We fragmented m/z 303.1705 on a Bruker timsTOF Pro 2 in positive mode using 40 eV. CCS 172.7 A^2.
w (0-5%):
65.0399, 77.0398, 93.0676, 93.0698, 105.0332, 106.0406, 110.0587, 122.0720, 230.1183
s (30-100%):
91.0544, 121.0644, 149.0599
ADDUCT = [M+H-H2O]+
CANDIDATE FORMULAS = C17H24N2O4 (+0.6 ppm), C12H25ClN6O2 (+3.2 ppm), C18H20N6 (-3.6 ppm), C17H27ClF2O (+6.1 ppm), C17H25ClN4 (-9.3 ppm); 27 CHNOPSFCl formulas within 10 ppm
FORMULA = C17H24N2O4
FRAGMENTS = 149.0599 C9H9O2+, 121.0644 C8H9O+, 91.0544 C7H7+, 77.0398 C6H5+
RDBE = 7
SMILES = CNC(=O)CC1(O)CCCN(C(=O)c2ccc(C)c(OC)c2)C1
NAME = 2-[3-hydroxy-1-(3-methoxy-4-methylbenzoyl)piperidin-3-yl]-N-methylacetamide
